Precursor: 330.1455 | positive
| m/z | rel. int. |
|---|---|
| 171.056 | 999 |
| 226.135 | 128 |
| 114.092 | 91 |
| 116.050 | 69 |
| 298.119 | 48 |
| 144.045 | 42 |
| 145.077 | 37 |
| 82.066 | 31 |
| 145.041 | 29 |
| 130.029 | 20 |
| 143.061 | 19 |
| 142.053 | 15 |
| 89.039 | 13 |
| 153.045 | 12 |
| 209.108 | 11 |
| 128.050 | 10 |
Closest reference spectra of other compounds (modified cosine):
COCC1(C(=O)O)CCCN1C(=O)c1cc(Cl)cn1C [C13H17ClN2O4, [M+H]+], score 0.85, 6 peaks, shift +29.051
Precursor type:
[M+H]+
Predicted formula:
C17H19N3O4
Which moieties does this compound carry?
carboxylic acid; amide; methoxy; benzene ring; pyrrolidine; pyrazole
Write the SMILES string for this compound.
COCC1(C(=O)O)CCCN1C(=O)c1ccnn1-c1ccccc1
MS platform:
Bruker timsTOF Pro 2
Which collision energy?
40 eV
CCS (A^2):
170.9
